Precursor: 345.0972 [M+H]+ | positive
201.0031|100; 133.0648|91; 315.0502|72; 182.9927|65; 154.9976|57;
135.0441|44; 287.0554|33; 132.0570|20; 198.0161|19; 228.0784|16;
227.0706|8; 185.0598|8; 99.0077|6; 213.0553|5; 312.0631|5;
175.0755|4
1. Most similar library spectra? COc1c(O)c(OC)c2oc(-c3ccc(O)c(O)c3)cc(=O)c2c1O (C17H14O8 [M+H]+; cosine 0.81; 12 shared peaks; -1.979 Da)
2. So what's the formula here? C18H16O7
3. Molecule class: Flavonoids / O-methylated flavonoids
4. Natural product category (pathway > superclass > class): Shikimates and Phenylpropanoids / Flavonoids
5. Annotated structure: COc1ccc(-c2cc(=O)c3c(O)c(OC)c(O)c(OC)c3o2)cc1
6. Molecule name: Nevadensin
7. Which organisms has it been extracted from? Mentha x piperita, Limnophila geoffrayi, Ocimum americanum and 27 more
8. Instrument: Orbitrap ID-X
9. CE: 60% (normalized)
